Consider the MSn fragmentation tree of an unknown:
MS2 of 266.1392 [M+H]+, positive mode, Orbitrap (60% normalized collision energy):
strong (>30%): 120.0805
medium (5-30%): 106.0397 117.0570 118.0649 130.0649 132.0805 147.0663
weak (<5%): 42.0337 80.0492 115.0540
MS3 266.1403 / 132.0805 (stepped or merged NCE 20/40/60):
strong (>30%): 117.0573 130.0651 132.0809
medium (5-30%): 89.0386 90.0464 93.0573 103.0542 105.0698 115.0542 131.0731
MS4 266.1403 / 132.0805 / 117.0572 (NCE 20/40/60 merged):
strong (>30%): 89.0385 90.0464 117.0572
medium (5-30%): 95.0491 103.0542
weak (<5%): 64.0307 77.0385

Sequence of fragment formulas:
C15H16N5+, minus C6H6N4 gives C9H10N+, minus CH3 gives C8H7N+
Formula: C15H15N5
Smiles: N#Cc1cncc(N2CCCC(c3ccncc3)C2)n1
Name: 6-[3-(pyridin-4-yl)piperidin-1-yl]pyrazine-2-carbonitrile
